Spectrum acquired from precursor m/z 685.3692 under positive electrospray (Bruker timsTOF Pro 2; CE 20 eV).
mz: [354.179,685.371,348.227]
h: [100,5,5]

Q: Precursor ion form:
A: [2M+Na]+
Q: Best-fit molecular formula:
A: C18H25N3O3
Q: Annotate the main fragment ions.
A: 354.179 C18H25N3NaO3+
